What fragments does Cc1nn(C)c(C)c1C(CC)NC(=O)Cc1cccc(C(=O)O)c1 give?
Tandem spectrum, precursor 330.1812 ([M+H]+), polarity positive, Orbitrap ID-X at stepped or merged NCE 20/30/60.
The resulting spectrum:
Product m/z:
56.049 57.070 58.065 95.073 109.076 111.091 123.091 124.075 135.044 136.099 149.107 151.123 177.103 330.182
intensity:
5.5 2.2 7.5 4.3 6.3 12.4 14.9 2.5 2.8 2.5 5.9 100.0 5.3 14.5
ion:
[C3H6N+] - [C3H8N+] - [C6H9N2+] [C6H11N2+] [C7H11N2+] - [C8H7O2+] [C8H12N2+] [C9H13N2+] [C9H15N2+] [C10H13N2O+] [C18H24N3O3+]
